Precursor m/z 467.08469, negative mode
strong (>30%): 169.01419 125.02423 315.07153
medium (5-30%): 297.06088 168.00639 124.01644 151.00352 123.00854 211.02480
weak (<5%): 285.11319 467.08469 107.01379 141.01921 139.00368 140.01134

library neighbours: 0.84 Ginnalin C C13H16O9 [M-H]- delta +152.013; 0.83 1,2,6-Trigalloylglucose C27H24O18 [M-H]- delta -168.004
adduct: [M-H]-
candidate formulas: C17H27Cl2N4O3PS (+0.2 ppm), C20H20O13 (+3.4 ppm), C15H25N4O7PS2 (+3.7 ppm); 218 CHNOPSFCl formulas within 5 ppm
formula: C20H20O13
fragments: 315.07153 C13H15O9-, 297.06088 C13H13O8-, 169.01419 C7H5O5-, 168.00639 C7H4O5-, 151.00352 C7H3O4-, 125.02423 C6H5O3-, 124.01644 C6H4O3-, 123.00854 C6H3O3-
class: Benzoic acids and derivatives
smiles: O=C(OCC1OCC(OC(=O)c2cc(O)c(O)c(O)c2)C(O)C1O)c1cc(O)c(O)c(O)c1
name: Ginnalin a
instrument: Orbitrap ID-X
collision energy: 45% (normalized)
